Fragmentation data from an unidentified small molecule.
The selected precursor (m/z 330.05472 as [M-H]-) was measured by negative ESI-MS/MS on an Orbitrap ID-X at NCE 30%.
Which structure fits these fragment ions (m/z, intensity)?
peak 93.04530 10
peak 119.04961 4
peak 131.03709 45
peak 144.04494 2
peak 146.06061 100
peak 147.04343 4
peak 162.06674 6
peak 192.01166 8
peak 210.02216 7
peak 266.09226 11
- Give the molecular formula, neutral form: C15H13N3O4S
- What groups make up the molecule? amide; sulfonamide; benzene ring; pyridine
- Output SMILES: CN1C(C(=O)Nc2ccccn2)=C(O)c2ccccc2S1(=O)=O
- Name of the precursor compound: piroxicam
